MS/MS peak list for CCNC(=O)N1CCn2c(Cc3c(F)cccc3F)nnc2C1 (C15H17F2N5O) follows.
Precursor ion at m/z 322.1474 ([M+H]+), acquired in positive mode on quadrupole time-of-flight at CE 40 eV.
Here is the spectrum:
Peak|Peak m/z|Abund|assignment
1|127.0362|63|C7H5F2+
2|133.0456|2|
3|154.0468|45|
4|180.0624|2|
5|193.0565|2|C10H7F2N2+
6|196.0686|10|C9H8F2N3+
7|208.0688|100|C10H8F2N3+
8|222.0835|2|C11H10F2N3+
9|234.0847|4|C12H10F2N3+
10|249.0944|5|C12H11F2N4+
11|251.1106|54|C12H13F2N4+
12|277.0898|3|C13H11F2N4O+
13|322.1471|4|C15H18F2N5O+
